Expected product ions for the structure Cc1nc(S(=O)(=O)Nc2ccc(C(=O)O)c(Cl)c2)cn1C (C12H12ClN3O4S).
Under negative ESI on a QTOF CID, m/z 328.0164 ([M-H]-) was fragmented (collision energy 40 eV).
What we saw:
#MZ	Relative
89.0272	0.194
125.0041	0.610
159.0235	0.220
169.0650	0.311
205.0419	0.214
233.0263	0.210
248.0506	0.990
284.0271	1.000
CCS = 174.5
